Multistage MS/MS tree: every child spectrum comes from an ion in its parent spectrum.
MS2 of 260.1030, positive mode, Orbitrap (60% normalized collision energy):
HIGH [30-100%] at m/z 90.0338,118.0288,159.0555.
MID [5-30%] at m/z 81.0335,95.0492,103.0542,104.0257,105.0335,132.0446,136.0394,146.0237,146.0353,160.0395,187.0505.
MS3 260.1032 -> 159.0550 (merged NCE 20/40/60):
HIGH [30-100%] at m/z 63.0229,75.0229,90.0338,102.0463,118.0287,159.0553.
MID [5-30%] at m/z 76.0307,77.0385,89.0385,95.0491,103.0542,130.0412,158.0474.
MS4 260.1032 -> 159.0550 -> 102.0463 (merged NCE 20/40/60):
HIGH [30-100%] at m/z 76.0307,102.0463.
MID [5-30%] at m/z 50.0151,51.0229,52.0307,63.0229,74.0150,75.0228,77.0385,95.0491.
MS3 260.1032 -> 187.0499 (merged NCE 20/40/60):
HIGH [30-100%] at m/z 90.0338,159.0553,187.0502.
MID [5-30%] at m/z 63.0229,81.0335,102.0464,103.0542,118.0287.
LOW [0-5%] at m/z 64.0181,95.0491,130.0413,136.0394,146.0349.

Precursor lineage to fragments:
C13H14N3O3+ -(C4H7NO2)-> C9H7N2O+
C13H14N3O3+ -(C3H7NO)-> C10H7N2O2+
Fragmented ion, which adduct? [M+H]+. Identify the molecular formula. C13H13N3O3. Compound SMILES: Cc1nnc(-c2cccc(C(=O)N3CC(O)C3)c2)o1.
